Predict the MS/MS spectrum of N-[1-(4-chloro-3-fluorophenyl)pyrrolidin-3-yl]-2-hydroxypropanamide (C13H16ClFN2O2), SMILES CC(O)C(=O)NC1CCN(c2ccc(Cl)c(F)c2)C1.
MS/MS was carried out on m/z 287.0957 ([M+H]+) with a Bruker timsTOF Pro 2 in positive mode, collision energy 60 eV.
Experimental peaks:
{95.029, 64} = C6H4F+
{108.984, 113} = C6H2Cl+
{122.040, 90} = C7H5FN+
{123.048, 90} = C7H6FN+
{128.990, 999} = C6H3ClF+
{135.048, 282} = C8H6FN+
{148.056, 209} = C9H7FN+
{156.001, 494} = C7H4ClFN+
{156.998, 184}
{158.017, 93} = C7H6ClFN+
{161.063, 164} = C10H8FN+
{162.071, 173} = C10H9FN+
{198.048, 69} = C10H10ClFN+
